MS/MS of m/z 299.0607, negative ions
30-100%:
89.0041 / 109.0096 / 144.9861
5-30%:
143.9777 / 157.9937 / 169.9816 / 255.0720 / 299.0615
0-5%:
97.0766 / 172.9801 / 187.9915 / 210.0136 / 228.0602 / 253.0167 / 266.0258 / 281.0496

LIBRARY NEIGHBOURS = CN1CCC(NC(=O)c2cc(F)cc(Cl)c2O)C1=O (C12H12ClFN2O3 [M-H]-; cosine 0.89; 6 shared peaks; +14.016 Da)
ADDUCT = [M-H]-
CANDIDATE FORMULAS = C13H14ClFN2O3 (+0.9 ppm), C11H19ClFO4P (-4.6 ppm), C13H17Cl2F3 (+6.8 ppm), C10H13F4N2O2P (+9.7 ppm); 52 CHNOPSFCl formulas within 10 ppm
FORMULA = C13H14ClFN2O3
SMILES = CN1CCCC(NC(=O)c2cc(F)cc(Cl)c2O)C1=O
NAME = 3-chloro-5-fluoro-2-hydroxy-N-(1-methyl-2-oxopiperidin-3-yl)benzamide
INSTRUMENT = Bruker timsTOF Pro 2
COLLISION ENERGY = 40 eV
CCS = 166.9
